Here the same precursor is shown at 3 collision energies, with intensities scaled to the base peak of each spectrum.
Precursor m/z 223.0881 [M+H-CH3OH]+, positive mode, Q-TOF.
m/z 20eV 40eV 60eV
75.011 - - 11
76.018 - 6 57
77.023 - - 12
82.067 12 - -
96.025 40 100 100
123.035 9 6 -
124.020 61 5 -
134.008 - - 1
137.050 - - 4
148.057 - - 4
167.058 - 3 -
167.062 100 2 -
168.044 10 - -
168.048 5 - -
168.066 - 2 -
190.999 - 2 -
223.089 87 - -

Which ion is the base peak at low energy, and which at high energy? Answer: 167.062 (C8H8FN2O+) and 96.025 (C5H3FN+), respectively.
{"fragments": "167.062 C8H8FN2O+, 124.020 C6H3FNO+, 96.025 C5H3FN+, 82.067 C5H8N+, 76.018 C5H2N+", "formula": "C12H15FN2O3", "smiles": "COCC1CN(C(=O)c2ccc(F)cn2)CCO1"}
